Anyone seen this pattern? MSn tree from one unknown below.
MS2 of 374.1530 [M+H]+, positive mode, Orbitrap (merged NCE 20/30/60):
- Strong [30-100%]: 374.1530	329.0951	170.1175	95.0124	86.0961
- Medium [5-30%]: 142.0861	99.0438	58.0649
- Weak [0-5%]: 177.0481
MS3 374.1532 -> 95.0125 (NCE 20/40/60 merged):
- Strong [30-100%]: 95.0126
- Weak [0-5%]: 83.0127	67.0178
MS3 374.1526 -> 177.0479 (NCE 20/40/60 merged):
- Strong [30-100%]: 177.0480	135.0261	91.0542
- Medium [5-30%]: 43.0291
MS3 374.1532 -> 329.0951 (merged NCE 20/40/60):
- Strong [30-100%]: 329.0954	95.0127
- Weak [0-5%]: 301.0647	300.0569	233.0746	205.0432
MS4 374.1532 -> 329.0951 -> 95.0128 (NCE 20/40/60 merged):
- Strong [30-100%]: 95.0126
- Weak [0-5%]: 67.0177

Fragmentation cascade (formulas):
C19H24N3O3S+ -(C14H21N3OS)-> C5H3O2+
C19H24N3O3S+ -(C10H15NO3)-> C9H9N2S+
C19H24N3O3S+ -(C2H7N)-> C17H17N2O3S+ -(C12H14N2OS)-> C5H3O2+
1. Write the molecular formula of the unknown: C19H23N3O3S
2. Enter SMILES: CCOc1cccc2sc(N(CCCN(C)C)C(=O)c3ccco3)nc12
